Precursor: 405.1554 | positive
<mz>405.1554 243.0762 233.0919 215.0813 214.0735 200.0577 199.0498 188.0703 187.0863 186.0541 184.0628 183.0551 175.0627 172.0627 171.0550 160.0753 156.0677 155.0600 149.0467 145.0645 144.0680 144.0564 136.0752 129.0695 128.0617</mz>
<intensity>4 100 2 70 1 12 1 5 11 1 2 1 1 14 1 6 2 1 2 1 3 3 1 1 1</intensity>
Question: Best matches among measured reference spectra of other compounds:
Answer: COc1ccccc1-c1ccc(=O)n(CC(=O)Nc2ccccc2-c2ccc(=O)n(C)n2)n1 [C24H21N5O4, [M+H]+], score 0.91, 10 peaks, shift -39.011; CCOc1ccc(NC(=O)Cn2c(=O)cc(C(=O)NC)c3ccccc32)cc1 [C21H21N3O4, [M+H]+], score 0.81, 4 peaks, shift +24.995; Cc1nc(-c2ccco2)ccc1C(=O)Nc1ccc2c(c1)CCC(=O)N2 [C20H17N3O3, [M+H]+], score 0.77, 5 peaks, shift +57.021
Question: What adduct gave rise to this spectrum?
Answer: [M+H]+
Question: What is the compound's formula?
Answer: C22H20N4O4
Question: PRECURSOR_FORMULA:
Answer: C22H21N4O4+
Question: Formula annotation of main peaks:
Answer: 215.0813 C12H11N2O2+; 200.0577 C11H8N2O2+; 188.0703 C11H10NO2+; 187.0863 C11H11N2O+; 172.0627 C10H8N2O+
Question: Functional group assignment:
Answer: methoxy, benzene ring
Question: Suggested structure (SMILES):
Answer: CCOc1ccc(-c2noc(Cn3nc(-c4cccc(OC)c4)ccc3=O)n2)cc1
Question: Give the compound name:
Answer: 2-{[3-(4-ETHOXYPHENYL)-1,2,4-OXADIAZOL-5-YL]METHYL}-6-(3-METHOXYPHENYL)-2,3-DIHYDROPYRIDAZIN-3-ONE
Question: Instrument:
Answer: Orbitrap ID-X
Question: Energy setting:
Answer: merged NCE 15/20/60
